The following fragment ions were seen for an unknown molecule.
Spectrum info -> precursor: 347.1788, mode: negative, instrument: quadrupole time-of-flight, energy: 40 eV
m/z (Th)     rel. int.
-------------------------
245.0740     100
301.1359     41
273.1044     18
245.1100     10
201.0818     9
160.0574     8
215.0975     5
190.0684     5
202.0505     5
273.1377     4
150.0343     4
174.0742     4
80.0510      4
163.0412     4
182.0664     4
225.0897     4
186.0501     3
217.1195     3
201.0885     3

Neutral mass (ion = [M-H]-): 347.1788 + 1.0073 = 348.1861 Da.
Searched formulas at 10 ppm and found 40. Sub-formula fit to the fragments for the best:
C11H24N8O5 -2.6 ppm, 91%
C19H25FN2O3 +3.3 ppm, 92%
C15H24N8S +4.6 ppm, 89%
Fragment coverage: C19H25FN2O3 equals C11H24N8O5. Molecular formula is C19H25FN2O3 (+3.3 ppm, RDBE 8).
Assigned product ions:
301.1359 C17H18FN2O2-, loss of ethanol (C2H6O)
273.1044 C15H14FN2O2-, loss of C4H10O
245.1100 C14H14FN2O-, loss of C5H10O2
215.0975 C13H12FN2-, loss of C6H12O3
202.0505 C11H8NO3-, loss of C8H16FN
190.0684 C11H9FNO-, loss of C8H15NO2
174.0742 C11H9FN-, loss of C8H15NO3
160.0574 C10H7FN-, loss of C9H17NO3
80.0510 C5H6N-, loss of C14H18FNO3
Here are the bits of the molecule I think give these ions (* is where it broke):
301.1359 *C(=O)c1ccc(F)c(C)c1NC(=O)C1CCN(C2CC2)CC1
202.0505 *C(=O)Nc1c(C(=O)OCC)ccc(*)c1C
The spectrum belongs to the C19H25FN2O3 compound CCOC(=O)c1ccc(F)c(C)c1NC(=O)C1CCN(C2CC2)CC1.
